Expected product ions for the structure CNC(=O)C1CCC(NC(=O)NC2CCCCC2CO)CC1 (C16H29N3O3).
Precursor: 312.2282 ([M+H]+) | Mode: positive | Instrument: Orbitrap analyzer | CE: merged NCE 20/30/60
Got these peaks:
mass      abundance label
55.0540   0.07      C4H7+
58.0285   0.20      C2H4NO+
67.0539   0.09      C5H7+
81.0695   0.04      C6H9+
83.0852   0.13      C6H11+
95.0852   0.46      C7H11+
126.0911  0.14      C7H12NO+
130.1226  1.00      C7H16NO+
140.1069  0.19      C8H14NO+
157.1335  0.42      C8H17N2O+
183.1130  0.15      C9H15N2O2+
312.2281  0.04      C16H30N3O3+
